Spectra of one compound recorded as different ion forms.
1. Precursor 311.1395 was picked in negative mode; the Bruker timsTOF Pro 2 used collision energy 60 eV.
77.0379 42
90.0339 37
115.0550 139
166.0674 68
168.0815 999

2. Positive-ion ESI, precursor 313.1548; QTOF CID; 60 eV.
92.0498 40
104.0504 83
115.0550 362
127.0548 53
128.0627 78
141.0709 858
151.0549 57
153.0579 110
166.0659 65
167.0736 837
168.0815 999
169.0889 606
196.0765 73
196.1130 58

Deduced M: 312.1468 from 311.1395 as [M-H]-; 312.1475 from 313.1548 as [M+H]+.
- Which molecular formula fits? C18H20N2O3
- Formula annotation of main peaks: from the [M+H]+ precursor, 169.0889 C12H11N+, 168.0815 C12H10N+, 167.0736 C12H9N+, 153.0579 C11H7N+, 104.0504 C7H6N+
- Putative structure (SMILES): Cc1nc(-c2ccccc2)ccc1C(=O)NCC(C)CC(=O)O
